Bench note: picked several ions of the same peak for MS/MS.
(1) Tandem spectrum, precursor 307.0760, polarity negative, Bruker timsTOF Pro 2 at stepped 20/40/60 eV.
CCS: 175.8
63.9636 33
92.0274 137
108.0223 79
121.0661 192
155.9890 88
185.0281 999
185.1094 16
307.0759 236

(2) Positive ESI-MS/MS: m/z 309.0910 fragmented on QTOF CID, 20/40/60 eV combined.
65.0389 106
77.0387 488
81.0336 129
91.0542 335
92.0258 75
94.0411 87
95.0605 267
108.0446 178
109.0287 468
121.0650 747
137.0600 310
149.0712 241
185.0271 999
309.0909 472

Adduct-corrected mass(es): 308.0833 from 307.0760 as [M-H]-, 308.0837 from 309.0910 as [M+H]+.
Which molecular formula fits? C14H16N2O4S
Identify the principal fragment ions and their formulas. from the [M+H]+ precursor, 185.0271 C8H9O3S+, 121.0650 C8H9O+, 95.0605 C5H7N2+, 91.0542 C7H7+, 77.0387 C6H5+
Resolved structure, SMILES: CCOc1ccc(S(=O)(=O)Nc2nocc2C2CC2)cc1
